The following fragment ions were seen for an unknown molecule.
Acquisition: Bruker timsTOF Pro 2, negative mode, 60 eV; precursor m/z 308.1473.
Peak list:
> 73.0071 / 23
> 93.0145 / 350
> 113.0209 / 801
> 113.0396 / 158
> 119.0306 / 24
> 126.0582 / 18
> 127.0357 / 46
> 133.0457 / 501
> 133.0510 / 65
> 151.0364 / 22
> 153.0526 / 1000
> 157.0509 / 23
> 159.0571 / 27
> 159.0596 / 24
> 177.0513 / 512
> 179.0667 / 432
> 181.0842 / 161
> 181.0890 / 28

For [M-H]- the neutral molecule weighs 308.1473 + 1.0073 = 309.1546.
We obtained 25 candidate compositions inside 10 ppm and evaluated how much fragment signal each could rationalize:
C12H27N3O2S2 +0.3 ppm, 72%
C12H19N7O3 -1.2 ppm, 90%
C17H21F2NO2 +1.8 ppm, 97%
Second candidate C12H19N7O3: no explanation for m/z 93.0145. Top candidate C17H21F2NO2: C6H2F-.
The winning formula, C17H21F2NO2, shows a +1.8 ppm deviation and RDBE 7.
Annotated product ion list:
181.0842 C11H11F2-, loss of C6H9NO2
179.0667 C11H9F2-, loss of C6H11NO2
177.0513 C11H7F2-, loss of C6H13NO2
153.0526 C9H7F2-, loss of C8H13NO2
133.0510 C8H7NO-, loss of C9H13F2O
133.0457 C9H6F-, loss of C8H14FNO2
127.0357 C7H5F2-, loss of C10H15NO2
113.0209 C6H3F2-, loss of C11H17NO2
93.0145 C6H2F-, loss of C11H18FNO2
Output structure O=C(NC1CCCC1O)C1(c2cc(F)cc(F)c2)CCCC1, formula C17H21F2NO2.
